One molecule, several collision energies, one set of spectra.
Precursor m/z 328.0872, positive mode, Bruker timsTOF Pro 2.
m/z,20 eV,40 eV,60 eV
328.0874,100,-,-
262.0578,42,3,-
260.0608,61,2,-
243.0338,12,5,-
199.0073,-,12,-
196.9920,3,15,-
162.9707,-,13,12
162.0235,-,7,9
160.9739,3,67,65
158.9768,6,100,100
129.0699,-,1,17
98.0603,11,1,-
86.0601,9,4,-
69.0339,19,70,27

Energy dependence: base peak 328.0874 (C16H20Cl2NO2+) at low CE -> 158.9768 (C7H5Cl2+) at high CE.
1. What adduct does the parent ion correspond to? [M+H]+
2. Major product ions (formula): 260.0608 C12H16Cl2NO+, 243.0338 C12H13Cl2O+, 199.0073 C10H9Cl2+, 196.9920 C10H7Cl2+, 158.9768 C7H5Cl2+, 98.0603 C5H8NO+, 69.0339 C4H5O+
3. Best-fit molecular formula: C16H19Cl2NO2
4. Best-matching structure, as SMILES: O=C(NCC1(c2ccc(Cl)cc2Cl)CCOCC1)C1CC1
